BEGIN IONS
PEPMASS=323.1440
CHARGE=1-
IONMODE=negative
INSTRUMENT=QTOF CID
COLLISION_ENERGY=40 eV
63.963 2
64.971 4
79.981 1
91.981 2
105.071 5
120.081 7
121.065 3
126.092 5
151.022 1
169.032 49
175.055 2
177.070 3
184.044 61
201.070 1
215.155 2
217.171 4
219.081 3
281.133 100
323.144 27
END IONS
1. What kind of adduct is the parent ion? [M-H]-
2. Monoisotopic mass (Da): 324.1508
3. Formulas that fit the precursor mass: C16H24N2O3S (+1.6 ppm), C8H20F4N6O3 (-6.2 ppm), C16H27ClF2S (+7.0 ppm); 40 CHNOPSFCl formulas within 10 ppm
4. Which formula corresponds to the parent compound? C16H24N2O3S
5. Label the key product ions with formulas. 281.133 C14H21N2O2S-; 184.044 C8H10NO2S-; 169.032 C8H9O2S-
6. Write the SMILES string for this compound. CC(=O)N1CCC(CNS(=O)(=O)c2cc(C)ccc2C)CC1
